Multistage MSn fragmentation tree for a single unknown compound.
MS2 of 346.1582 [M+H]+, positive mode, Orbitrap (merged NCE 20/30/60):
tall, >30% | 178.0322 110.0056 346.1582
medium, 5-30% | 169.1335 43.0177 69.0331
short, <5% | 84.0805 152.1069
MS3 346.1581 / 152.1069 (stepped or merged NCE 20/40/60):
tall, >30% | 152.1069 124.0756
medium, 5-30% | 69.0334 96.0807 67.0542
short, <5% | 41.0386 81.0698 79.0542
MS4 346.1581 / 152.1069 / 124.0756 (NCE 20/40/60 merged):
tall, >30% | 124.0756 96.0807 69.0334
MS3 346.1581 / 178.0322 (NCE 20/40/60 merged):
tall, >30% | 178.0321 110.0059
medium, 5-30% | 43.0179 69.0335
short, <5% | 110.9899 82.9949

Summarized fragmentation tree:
C18H24N3O2S+, minus C9H10N2OS gives C9H14NO+, minus C2H4 gives C7H10NO+
C18H24N3O2S+, minus C9H16N2O gives C9H8NOS+
1. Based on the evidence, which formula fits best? C18H23N3O2S
2. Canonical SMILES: Cc1oc(-c2ccsc2)nc1CN1CCC(N2CCCC2=O)CC1
